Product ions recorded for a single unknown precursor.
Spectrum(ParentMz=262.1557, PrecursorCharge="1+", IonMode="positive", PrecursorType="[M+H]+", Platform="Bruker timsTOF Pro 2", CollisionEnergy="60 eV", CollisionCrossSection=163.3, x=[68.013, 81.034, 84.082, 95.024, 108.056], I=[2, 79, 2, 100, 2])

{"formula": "C14H19N3O2", "groups": "amide, furan, pyrazole", "smiles": "CN(Cc1ccoc1)C(=O)c1cnn(C(C)(C)C)c1"}
